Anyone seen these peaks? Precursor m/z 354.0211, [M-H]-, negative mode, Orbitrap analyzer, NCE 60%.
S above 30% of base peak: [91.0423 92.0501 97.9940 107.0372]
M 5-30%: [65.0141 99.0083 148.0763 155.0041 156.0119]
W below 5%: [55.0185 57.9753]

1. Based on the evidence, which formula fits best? C13H13N3O5S2
2. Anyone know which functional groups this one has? carboxylic acid; amide; aniline nitrogen; sulfonamide; benzene ring; thiazole
3. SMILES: O=C(O)CCC(=O)Nc1ccc(S(=O)(=O)Nc2nccs2)cc1
4. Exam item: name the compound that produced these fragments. succinylsulfathiazole
